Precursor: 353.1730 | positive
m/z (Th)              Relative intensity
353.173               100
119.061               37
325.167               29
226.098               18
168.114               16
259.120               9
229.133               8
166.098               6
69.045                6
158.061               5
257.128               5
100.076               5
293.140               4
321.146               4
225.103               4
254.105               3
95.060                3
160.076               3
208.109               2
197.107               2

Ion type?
[M+H]+
What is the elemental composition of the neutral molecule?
C18H20N6O2
Neutral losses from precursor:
CH4O (methanol) to 321.146
Annotated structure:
COC1CC(c2ncc[nH]2)N(C(=O)c2cn(-c3cccc(C)c3)nn2)C1
MS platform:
Bruker timsTOF Pro 2
Which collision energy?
20 eV
Collision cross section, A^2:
191.9
